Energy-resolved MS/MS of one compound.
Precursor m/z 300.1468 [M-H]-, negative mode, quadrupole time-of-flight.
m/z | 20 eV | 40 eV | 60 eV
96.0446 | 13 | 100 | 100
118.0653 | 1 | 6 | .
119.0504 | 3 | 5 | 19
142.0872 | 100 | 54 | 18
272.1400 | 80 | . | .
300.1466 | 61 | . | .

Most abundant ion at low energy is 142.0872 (C7H12NO2-); at high energy it is 96.0446 (C5H6NO-).
Which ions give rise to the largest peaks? 142.0872 C7H12NO2-, 119.0504 C8H7O-, 96.0446 C5H6NO-
Best-fit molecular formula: C15H19N5O2
Give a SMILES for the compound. CCOC1CC(C(=O)NCc2ccc(-c3nnn[nH]3)cc2)C1
